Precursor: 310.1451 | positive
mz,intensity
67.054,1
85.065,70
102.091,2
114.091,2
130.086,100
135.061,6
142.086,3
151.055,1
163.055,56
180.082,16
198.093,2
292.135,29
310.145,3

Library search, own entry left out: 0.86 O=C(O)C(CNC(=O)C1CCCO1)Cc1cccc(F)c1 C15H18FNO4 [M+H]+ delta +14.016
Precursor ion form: [M+H]+
Formula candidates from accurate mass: C16H20FNO4 (+0.6 ppm), C9H20FN7O2S (-1.6 ppm), C10H24N5O2PS (-3.3 ppm), C17H16FN5 (-3.7 ppm), C19H19NO3 (+4.3 ppm); 15 CHNOPSFCl formulas within 5 ppm
Candidate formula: C16H20FNO4
Which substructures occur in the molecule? carboxylic acid, amide, benzene ring, aryl fluoride
Propose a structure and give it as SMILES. O=C(O)C(CNC(=O)C1CCCCO1)Cc1cccc(F)c1
Instrument: Orbitrap ID-X
Energy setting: NCE 20%
